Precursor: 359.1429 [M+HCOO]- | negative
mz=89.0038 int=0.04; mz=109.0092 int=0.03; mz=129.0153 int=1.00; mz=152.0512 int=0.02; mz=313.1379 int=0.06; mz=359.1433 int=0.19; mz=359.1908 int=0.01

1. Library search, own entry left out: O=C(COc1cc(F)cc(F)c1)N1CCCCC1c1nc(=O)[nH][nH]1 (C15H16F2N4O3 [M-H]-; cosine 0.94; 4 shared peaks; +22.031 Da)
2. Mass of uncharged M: 314.1442
3. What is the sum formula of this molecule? C15H20F2N2O3
4. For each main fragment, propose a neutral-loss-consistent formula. 313.1379 C15H19F2N2O3-, 129.0153 C6H3F2O-, 109.0092 C6H2FO-, 89.0038 C6HO-
5. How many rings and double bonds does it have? 6
6. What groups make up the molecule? alcohol, urea, benzene ring, aryl fluoride
7. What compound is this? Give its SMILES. O=C(NCCOc1ccc(F)cc1F)NCC1CCCC1O
8. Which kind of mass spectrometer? Bruker timsTOF Pro 2
9. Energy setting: 20/40/60 eV combined
10. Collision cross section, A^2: 184.5
